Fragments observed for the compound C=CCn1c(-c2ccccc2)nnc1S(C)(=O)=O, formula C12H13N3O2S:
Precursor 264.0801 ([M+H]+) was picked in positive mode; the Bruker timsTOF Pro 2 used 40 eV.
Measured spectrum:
30-100%	224.0500 [C9H10N3O2S+] / 146.0724 [C8H8N3+] / 104.0503
5-30%	186.1031 [C11H12N3+] / 184.0866 [C11H10N3+] / 162.0670 / 161.0599 / 144.0566 [C8H6N3+]
